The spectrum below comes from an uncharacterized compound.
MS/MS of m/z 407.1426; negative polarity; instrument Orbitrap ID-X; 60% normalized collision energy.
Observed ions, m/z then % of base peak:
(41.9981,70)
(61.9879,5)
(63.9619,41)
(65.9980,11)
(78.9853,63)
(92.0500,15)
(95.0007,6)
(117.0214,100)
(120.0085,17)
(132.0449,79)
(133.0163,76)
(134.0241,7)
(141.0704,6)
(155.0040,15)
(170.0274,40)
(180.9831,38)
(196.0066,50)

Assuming [M-H]-, what neutral mass results? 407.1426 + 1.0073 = 408.1499 Da.
Elemental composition C23H24N2O3S (-2.2 ppm, RDBE 13), picked from 85 formulas within 5 ppm.
Explaining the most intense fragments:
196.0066 C8H6NO3S-, loss of C15H17N
132.0449 C8H6NO-, loss of C15H17NO2S
117.0214 C7H3NO-, loss of C16H20NO2S
78.9853 CH3O2S-, loss of C22H20N2O
41.9981 CNO-, loss of C22H23NO2S; cyanate
With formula C23H24N2O3S, the structure that explains the spectrum is CS(=O)(=O)c1cccc(NC(=O)N2CCC(c3cccc4ccccc34)CC2)c1.
